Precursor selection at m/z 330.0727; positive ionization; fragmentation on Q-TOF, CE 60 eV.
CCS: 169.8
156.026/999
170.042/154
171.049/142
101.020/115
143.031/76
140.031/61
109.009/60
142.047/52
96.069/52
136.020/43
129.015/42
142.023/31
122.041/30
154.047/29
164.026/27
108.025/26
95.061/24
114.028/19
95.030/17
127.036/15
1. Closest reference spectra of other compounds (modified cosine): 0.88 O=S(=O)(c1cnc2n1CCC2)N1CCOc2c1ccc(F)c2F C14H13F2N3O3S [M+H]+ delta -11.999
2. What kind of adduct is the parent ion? [M+H]+
3. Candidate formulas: C13H13F2N3O3S (+2.6 ppm), C18H10F3NO2 (-2.9 ppm), C11H15F4N3S2 (+3.3 ppm); 82 CHNOPSFCl formulas within 10 ppm
4. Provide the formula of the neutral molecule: C13H13F2N3O3S
5. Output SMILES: Cc1nc(S(=O)(=O)N2CCOc3c(F)ccc(F)c32)cn1C
